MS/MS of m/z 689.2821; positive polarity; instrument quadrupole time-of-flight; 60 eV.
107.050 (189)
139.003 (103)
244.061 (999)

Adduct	[2M+H]+
Formula	C18H20N2O5
Smiles	C(c1ccc(NC(=O)c2cc(C(=O)O)co2)cc1)N(C(C)=O)C(C)C
